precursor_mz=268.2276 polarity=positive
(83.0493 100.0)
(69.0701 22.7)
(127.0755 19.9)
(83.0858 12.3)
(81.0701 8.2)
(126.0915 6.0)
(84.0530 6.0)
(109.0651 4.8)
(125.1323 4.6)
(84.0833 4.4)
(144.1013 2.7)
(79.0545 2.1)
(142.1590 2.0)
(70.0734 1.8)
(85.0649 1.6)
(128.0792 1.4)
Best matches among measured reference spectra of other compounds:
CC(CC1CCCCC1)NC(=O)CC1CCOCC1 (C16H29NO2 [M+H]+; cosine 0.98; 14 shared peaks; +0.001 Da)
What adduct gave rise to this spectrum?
[M+H]+
Formulas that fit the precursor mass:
C16H29NO2 (+1.9 ppm), C9H26FN7O (+7.6 ppm)
Empirical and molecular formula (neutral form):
C16H29NO2
Neutral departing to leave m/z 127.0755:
C9H19N
Q: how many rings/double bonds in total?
3
Assigned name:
2-(oxan-4-yl)-N-(2,4,4-trimethylcyclohexyl)acetamide
Predicted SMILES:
CC1CC(C)(C)CCC1NC(=O)CC1CCOCC1
Which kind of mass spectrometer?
Bruker timsTOF Pro 2
Which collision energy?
40 eV
CCS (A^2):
169.2
